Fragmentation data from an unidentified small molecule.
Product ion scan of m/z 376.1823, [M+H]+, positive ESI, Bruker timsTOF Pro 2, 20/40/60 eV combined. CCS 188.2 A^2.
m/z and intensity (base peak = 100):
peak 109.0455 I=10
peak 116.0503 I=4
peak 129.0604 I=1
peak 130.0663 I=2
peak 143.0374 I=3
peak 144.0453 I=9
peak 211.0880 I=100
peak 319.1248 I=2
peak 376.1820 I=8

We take [M+H]+, so the intact neutral weighs 376.1823 - 1.0073 = 375.1750 Da.
Exam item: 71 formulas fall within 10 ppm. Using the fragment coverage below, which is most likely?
C15H24ClF2N7 +0.1 ppm, 98%
C23H22FN3O +0.9 ppm, 98%
C20H23F2N3O2 -2.2 ppm, 98%
Explained-intensity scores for C23H22FN3O and C15H24ClF2N7 are indistinguishable; the molecular formula is C23H22FN3O (+0.9 ppm, RDBE 14).
Fragment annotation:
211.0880 C13H11N2O+, loss of C10H12FN
144.0453 C9H6NO+, loss of C14H17FN2
143.0374 C9H5NO+, loss of C14H18FN2
109.0455 C7H6F+, loss of C16H17N3O; fluorobenzyl
Product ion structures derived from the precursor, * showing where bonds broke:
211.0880 *C(=O)c1cn(CCCC#N)c2ccccc12
144.0453 *C(=O)c1cn(*)c2ccccc12
143.0374 *C(=O)c1cn(*)c2ccccc12
109.0455 *Cc1ccc(F)cc1
The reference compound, N#CCCCn1cc(C(=O)N(Cc2ccc(F)cc2)C2CC2)c2ccccc21, has the formula C23H22FN3O.
